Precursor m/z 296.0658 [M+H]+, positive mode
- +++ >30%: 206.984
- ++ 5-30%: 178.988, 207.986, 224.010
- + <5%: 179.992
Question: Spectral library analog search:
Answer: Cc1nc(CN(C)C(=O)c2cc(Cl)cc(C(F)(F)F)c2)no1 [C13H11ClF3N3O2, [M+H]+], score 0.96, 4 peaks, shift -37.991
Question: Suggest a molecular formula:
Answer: C12H13ClF3NO2
Question: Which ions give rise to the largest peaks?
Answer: 224.010 C8H6ClF3NO+; 206.984 C8H3ClF3O+
Question: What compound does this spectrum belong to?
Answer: 3-chloro-N-(4-hydroxybutan-2-yl)-5-(trifluoromethyl)benzamide
Question: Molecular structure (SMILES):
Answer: CC(CCO)NC(=O)c1cc(Cl)cc(C(F)(F)F)c1
Question: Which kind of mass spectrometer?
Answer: Bruker timsTOF Pro 2
Question: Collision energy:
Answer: 40 eV
Question: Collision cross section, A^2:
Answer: 165.0
